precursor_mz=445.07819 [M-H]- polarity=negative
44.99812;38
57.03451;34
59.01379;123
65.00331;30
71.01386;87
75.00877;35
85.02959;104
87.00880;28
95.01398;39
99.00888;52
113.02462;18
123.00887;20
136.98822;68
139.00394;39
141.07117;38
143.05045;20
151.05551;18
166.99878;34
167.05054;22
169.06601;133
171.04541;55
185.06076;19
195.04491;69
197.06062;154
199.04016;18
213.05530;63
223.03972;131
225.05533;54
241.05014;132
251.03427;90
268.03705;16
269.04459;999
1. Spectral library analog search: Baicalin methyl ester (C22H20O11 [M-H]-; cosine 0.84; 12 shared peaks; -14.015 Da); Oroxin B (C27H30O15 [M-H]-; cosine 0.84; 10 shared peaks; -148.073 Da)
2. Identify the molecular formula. C21H18O11
3. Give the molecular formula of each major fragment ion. 269.04459 C15H9O5-, 251.03427 C15H7O4-, 241.05014 C14H9O4-, 223.03972 C14H7O3-, 136.98822 C6HO4-, 85.02959 C4H5O2-, 71.01386 C3H3O2-, 59.01379 C2H3O2-
4. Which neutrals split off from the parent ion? C6H8O6 (an anhydro-hexuronic acid) to 269.04459
5. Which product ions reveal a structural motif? 59.01379 = acetate or sugar cross-ring ion
6. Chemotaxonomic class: Phenylpropanoids and polyketides > Flavonoids > Flavonoid glycosides
7. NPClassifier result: Shikimates and Phenylpropanoids / Flavonoids / Flavones
8. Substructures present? carboxylic acid, phenol, alcohol, glycoside, benzene ring
9. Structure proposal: O=C(O)C1OC(Oc2cc3oc(-c4ccccc4)cc(=O)c3c(O)c2O)C(O)C(O)C1O
10. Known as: Baicalin
11. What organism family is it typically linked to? Lamiaceae
12. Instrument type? Orbitrap ID-X
13. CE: NCE 60
